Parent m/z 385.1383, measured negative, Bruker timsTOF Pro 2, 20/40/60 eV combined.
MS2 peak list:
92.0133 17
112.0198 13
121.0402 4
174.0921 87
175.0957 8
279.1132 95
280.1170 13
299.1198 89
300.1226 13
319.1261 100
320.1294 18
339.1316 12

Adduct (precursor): [M+HCOO]-
Neutral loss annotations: CH2O2 (formic acid from the adduct) to 339.1316
Give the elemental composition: C17H19F3N2O2
Output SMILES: NC(=O)C1CN(C(=O)C2(Cc3ccccc3)CC2)CC1C(F)(F)F
